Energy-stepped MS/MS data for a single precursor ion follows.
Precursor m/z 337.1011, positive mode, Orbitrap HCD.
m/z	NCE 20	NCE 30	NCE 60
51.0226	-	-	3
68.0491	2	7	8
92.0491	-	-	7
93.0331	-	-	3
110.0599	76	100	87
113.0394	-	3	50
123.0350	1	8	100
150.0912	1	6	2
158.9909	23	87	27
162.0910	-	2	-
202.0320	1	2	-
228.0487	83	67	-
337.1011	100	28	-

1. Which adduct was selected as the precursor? [M+H]+
2. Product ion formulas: 228.0487 C10H11FNO2S+, 158.9909 C6H4FO2S+, 110.0599 C6H8NO+
3. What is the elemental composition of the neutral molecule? C16H17FN2O3S
4. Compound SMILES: Cc1cccc(OC2CCN(S(=O)(=O)c3ccc(F)cc3)C2)n1
